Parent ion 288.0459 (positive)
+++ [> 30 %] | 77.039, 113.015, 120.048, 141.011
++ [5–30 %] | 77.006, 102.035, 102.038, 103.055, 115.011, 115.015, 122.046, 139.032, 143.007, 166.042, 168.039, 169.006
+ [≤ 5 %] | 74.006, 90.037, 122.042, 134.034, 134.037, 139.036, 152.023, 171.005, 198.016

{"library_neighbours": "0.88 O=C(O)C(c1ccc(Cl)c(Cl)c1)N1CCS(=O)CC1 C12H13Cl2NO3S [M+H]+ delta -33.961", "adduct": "[M+H]+", "formula": "C12H14ClNO3S", "fragments": "166.042 C9H9ClN+, 141.011 C7H6ClO+, 120.048 C4H10NOS+, 113.015 C6H6Cl+, 77.039 C6H5+", "diagnostic_ions": "77.039 = phenyl", "smiles": "O=C(O)C(c1cccc(Cl)c1)N1CCS(=O)CC1", "instrument": "Bruker timsTOF Pro 2", "collision_energy": "40 eV", "ccs": "164.3"}
